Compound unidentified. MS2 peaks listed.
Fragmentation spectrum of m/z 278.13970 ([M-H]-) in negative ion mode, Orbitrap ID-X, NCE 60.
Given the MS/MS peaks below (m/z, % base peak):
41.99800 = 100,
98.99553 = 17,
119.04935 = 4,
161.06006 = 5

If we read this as [M-H]-, the neutral should be 278.13970 + 1.0073 = 279.1470 Da.
Within 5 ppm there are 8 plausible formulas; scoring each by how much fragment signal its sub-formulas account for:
C15H21NO4 -0.3 ppm, 97%
C13H23F2NOS +0.5 ppm, 93%
C10H22ClN5O2 +2.8 ppm, 84%
C9H22N5O3P +3.4 ppm, 100%
C12H22FNO5 -4.4 ppm, 93%
Result: C15H21NO4 (-0.3 ppm, RDBE 6). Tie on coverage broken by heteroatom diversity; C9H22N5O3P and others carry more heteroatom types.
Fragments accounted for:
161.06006 C10H9O2-, loss of C5H11NO2
98.99553 C3HNO3-, loss of C12H19O
41.99800 CNO-, loss of C14H20O3; cyanate
Each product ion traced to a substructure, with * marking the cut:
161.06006 *C(C(=O)O)C(C)c1ccccc1
98.99553 *C(=O)NC(*)C(=O)O
Compound: CC(c1ccccc1)C(NC(=O)OC(C)(C)C)C(=O)O; Formula: C15H21NO4
